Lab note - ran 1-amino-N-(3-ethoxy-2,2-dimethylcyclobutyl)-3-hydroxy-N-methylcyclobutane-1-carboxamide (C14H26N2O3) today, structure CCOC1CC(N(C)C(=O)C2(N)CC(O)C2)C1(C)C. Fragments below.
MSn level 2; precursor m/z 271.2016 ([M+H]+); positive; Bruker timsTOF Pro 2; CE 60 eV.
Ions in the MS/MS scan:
abundant (30-100%): 79.055	81.071 | less abundant (5-30%): 77.039	82.066	86.061	96.082	97.090	112.112 | low abundance (0-5%): 67.043	71.087	80.062	97.076
Ion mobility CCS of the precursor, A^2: 166.5
